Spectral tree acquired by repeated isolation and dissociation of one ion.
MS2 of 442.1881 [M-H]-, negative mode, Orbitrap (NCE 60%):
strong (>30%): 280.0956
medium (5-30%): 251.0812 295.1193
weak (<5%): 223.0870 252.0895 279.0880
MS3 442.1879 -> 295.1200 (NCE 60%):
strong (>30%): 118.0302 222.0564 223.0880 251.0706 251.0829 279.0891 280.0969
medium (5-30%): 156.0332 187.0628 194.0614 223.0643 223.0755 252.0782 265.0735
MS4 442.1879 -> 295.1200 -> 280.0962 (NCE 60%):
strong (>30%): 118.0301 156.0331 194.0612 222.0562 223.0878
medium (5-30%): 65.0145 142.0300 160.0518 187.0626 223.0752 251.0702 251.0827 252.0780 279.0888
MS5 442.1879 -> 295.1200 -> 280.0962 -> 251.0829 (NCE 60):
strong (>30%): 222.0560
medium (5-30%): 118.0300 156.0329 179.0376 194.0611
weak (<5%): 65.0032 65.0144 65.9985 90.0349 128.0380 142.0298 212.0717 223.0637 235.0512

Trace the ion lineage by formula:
C25H24N5O3- -(C9H9NO)-> C16H15N4O2- -(CH3)-> C15H12N4O2- -(HN2)-> C15H11N2O2-
formula	C25H25N5O3
smiles	COc1ccc(-c2cc3nc4c(c(=O)n3[nH]2)CCN(C(=O)Nc2ccc(C)cc2C)C4)cc1
